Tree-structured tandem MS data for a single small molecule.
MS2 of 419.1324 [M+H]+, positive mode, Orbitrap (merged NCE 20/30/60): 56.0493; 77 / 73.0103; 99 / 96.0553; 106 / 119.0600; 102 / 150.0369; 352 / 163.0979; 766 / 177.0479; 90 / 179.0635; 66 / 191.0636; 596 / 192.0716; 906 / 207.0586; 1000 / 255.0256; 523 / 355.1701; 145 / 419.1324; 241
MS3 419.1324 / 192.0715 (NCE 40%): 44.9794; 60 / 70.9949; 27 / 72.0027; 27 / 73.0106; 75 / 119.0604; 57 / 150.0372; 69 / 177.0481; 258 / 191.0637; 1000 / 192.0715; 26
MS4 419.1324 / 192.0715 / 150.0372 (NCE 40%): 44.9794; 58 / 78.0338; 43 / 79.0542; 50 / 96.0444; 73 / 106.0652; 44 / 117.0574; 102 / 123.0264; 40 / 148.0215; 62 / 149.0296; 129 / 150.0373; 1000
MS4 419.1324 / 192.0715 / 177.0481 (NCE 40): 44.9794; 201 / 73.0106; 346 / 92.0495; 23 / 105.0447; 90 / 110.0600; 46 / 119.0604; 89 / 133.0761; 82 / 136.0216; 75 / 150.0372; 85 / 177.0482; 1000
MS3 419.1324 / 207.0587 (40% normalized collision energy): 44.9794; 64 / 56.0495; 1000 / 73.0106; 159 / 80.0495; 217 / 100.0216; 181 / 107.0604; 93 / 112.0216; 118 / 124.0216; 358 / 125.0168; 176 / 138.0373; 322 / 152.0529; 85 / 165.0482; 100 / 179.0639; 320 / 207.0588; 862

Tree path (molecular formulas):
C18H23N6O2S2+, minus C8H11N4O2S gives C10H12N2S+, minus C2H4N gives C8H8NS+
C18H23N6O2S2+, minus C8H11N4O2S gives C10H12N2S+, minus CH3 gives C9H9N2S+
C18H23N6O2S2+, minus C8H12N4OS gives C10H11N2OS+
1. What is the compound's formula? C18H22N6O2S2
2. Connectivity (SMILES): Cc1csc(-c2cc(S(=O)(=O)N3CCN(c4ncccn4)CC3)c(C)n2C)n1
3. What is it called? 2-(4-{[1,2-dimethyl-5-(4-methyl-1,3-thiazol-2-yl)-1H-pyrrol-3-yl]sulfonyl}piperazin-1-yl)pyrimidine
